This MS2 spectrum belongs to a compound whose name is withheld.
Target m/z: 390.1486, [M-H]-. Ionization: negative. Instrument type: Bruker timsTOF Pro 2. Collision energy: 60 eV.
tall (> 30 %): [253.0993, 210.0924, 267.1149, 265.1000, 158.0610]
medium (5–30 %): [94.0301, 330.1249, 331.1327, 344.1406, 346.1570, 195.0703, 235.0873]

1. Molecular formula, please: C22H21N3O4
2. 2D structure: Cc1cc(C=Cc2nc(C)c(CCC(=O)O)c(=O)[nH]2)ccc1Oc1cccnc1
